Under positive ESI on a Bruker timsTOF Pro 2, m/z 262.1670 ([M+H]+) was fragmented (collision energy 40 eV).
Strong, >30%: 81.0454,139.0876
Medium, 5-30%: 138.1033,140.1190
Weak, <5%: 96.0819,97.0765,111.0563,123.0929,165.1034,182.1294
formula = C13H19N5O
smiles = Cc1nnc(C2CCCN(Cc3cc[nH]n3)C2C)o1
